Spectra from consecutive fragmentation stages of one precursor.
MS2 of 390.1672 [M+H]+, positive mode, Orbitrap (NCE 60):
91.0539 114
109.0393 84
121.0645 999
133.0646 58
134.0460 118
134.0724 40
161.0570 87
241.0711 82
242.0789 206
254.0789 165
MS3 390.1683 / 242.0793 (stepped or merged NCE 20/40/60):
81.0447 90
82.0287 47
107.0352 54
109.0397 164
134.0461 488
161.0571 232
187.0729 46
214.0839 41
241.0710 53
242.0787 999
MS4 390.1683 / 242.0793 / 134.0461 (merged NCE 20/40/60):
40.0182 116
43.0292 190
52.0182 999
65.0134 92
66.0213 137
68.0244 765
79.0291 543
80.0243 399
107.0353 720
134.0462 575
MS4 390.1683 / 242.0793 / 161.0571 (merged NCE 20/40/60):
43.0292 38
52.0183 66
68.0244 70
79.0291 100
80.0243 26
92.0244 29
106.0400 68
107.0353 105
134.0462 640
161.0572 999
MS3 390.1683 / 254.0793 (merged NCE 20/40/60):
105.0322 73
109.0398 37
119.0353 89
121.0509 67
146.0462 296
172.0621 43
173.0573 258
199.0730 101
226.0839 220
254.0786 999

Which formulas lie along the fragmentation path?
C20H20N7O2+, minus C10H12O gives C10H8N7O+
C20H20N7O2+, minus C9H12O gives C11H8N7O+
Question: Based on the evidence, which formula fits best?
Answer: C20H19N7O2
Question: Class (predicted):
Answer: Triazolopyrimidines
Question: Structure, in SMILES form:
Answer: COc1ccc(CCCn2ncc3c2nc(N)n2nc(-c4ccco4)nc32)cc1
